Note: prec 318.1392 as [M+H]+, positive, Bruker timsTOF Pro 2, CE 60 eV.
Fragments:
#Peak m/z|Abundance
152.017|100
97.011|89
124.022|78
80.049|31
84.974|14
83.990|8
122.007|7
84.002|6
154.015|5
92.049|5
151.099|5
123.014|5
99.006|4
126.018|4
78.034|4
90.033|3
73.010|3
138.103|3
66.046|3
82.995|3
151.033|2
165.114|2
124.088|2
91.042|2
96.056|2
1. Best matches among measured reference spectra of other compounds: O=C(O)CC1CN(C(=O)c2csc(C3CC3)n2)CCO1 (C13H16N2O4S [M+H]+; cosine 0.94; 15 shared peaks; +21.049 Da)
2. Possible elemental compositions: C15H19N5OS (+2.8 ppm), C14H24ClN3OS (-3.0 ppm), C11H25ClFN3O2S (-6.6 ppm), C14H23NO5S (+7.0 ppm); 39 CHNOPSFCl formulas within 10 ppm
3. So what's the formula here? C15H19N5OS
4. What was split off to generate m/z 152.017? C8H14N4
5. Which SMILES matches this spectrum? C1(c2nc(C(=O)N3CCn4c(nnc4C(C)C)C3)cs2)CC1
